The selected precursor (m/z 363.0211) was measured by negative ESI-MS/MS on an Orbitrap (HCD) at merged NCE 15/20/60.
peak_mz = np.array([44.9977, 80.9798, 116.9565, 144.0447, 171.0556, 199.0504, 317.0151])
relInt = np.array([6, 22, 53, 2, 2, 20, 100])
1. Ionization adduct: [M+HCOO]-
2. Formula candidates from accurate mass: C15H11ClN2O2S (-0.2 ppm), C12H14O6S2 (-0.9 ppm), C23H7Cl (-2.3 ppm), C9H12F2O8S (+2.5 ppm), C11H14Cl2F2O4 (-2.6 ppm); 45 CHNOPSFCl formulas within 5 ppm
3. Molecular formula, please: C15H11ClN2O2S
4. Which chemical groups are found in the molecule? amide; pyridine; furan; thiophene; aryl chloride
5. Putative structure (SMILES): O=C(NCc1cncc(-c2ccoc2)c1)c1ccc(Cl)s1
